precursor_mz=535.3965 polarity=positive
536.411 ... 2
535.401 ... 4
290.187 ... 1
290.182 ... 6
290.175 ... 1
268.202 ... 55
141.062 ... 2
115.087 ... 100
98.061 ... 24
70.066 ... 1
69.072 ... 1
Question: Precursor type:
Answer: [2M+H]+
Question: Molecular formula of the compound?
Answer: C14H25N3O2
Question: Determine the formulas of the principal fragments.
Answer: 268.202 C14H26N3O2+; 115.087 C5H11N2O+; 98.061 C5H8NO+
Question: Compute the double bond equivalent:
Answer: 4
Question: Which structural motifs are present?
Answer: lactam, urea
Question: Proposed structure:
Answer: C1C(=O)NCC1CNC(=O)NCC1CCCCCC1
Question: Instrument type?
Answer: Bruker timsTOF Pro 2
Question: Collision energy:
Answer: stepped 20/40/60 eV
Question: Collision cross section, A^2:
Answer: 235.7
